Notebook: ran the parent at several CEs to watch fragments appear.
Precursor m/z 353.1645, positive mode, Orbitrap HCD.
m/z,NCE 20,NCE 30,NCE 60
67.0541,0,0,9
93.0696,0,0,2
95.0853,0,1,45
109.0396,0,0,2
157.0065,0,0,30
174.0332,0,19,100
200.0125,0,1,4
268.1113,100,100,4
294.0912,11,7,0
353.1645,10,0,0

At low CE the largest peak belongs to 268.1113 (C12H18N3O2S+); by high CE, 174.0332 (C5H8N3O2S+) is largest.
Which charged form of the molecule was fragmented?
[M+H]+
Annotated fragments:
294.0912 C13H16N3O3S+, 268.1113 C12H18N3O2S+, 174.0332 C5H8N3O2S+, 157.0065 C5H5N2O2S+, 95.0853 C7H11+
What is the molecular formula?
C16H24N4O3S
Can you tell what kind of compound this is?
Monoterpenoids
SMILES:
CC(C)NC(=O)NS(=O)(=O)c1cnccc1NC1CC2CCC1C2
